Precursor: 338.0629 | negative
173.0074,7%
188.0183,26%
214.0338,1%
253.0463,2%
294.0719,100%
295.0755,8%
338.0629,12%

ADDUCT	[M-H]-
CANDIDATE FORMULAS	C15H10FN7S (-0.2 ppm), C17H13F4NS (-0.9 ppm), C14H14FN3O4S (+3.7 ppm); 94 CHNOPSFCl formulas within 10 ppm
FORMULA	C14H14FN3O4S
NEUTRAL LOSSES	CO2 (carbon dioxide) to 294.0719
SMILES	Cc1ccc(S(=O)(=O)N2CC(c3cc(C(=O)O)[nH]n3)C2)cc1F
NAME	3-[1-(3-fluoro-4-methylbenzenesulfonyl)azetidin-3-yl]-1H-pyrazole-5-carboxylic acid
INSTRUMENT	Bruker timsTOF Pro 2
COLLISION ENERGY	20 eV
CCS	168.2
